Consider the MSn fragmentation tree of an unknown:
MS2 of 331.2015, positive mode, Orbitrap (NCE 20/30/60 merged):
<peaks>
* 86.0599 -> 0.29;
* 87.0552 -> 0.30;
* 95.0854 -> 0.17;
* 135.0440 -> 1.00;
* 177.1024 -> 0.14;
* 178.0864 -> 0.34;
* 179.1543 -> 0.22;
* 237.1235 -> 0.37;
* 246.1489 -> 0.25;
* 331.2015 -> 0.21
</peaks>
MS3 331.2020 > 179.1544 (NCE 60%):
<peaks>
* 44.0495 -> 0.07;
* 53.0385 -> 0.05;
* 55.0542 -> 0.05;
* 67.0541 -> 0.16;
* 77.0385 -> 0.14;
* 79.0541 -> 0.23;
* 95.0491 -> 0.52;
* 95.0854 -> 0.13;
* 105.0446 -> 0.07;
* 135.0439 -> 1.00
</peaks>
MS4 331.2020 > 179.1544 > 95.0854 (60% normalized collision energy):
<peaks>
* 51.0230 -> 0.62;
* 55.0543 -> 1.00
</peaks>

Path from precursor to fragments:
C19H27N2O3+ -(C8H8O3)-> C11H19N2+ -(C4H8N2)-> C7H11+
What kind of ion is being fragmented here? [M+H]+
Write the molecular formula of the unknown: C19H26N2O3
Structure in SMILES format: CC(=O)N1CCN(C(=O)c2occ3c2CCC3)CC12CCCCC2
